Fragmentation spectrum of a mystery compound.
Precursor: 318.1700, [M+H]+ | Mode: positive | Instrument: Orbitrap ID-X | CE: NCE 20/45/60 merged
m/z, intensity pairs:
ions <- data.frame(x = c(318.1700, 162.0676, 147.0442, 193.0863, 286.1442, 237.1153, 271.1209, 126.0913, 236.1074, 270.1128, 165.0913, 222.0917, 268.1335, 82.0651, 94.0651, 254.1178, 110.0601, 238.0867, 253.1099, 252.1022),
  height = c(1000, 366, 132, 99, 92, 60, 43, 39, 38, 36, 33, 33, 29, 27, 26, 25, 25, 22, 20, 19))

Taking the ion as [M+H]+, the neutral mass is 318.1700 - 1.0073 = 317.1627 Da.
Even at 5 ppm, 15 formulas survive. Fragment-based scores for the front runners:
C18H23NO4 0.0 ppm, 76%
C9H25FN5O4P -0.3 ppm, 38%
C11H23N7O2S -2.1 ppm, 59%
C12H24N5O3P +3.3 ppm, 78%
C11H20FN7O3 +4.9 ppm, 62%
Tied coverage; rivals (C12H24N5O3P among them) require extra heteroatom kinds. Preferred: C18H23NO4, 0.0 ppm, RDBE 8.
Given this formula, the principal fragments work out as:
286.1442 C17H20NO3+, loss of methanol (CH4O)
237.1153 C16H15NO+, loss of C2H9O3
193.0863 C11H13O3+, loss of C7H11NO
162.0676 C10H10O2+, loss of C8H14NO2
147.0442 C9H7O2+, loss of C9H17NO2
Assign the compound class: Quinolines and derivatives / Benzoquinolines
The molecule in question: Galanthine (C18H23NO4), SMILES COc1cc2c(cc1OC)C1C(O)C(OC)C=C3CCN(C2)C31.
